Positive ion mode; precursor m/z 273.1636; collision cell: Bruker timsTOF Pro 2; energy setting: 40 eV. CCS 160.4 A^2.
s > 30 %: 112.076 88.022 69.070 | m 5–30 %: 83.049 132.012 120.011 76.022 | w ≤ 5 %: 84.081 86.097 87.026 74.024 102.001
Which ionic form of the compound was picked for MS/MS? [M+H]+. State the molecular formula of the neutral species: C13H24N2O2S. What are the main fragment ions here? 132.012 C4H6NO2S+, 112.076 C6H10NO+, 88.022 C3H6NS+, 83.049 C5H7O+, 69.070 C5H9+. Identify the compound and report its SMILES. CC1CCN(C(=O)N2CCS(=O)C(C)(C)CC2)C1.
